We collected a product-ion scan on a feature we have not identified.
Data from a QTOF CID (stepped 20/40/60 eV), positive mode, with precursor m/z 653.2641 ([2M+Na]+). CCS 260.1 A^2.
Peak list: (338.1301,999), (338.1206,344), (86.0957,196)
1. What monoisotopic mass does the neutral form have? 315.1383
2. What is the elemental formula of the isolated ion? C34H36F2N6NaO4+
3. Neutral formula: C17H18FN3O2
4. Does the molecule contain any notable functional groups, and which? amide; methoxy; benzene ring; pyridine; piperazine; aryl fluoride
5. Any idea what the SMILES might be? c1cc(N2CCN(C(=O)c3ccccc3F)CC2)ncc1OC
6. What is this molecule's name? 1-(2-fluorobenzoyl)-4-(5-methoxypyridin-2-yl)piperazine
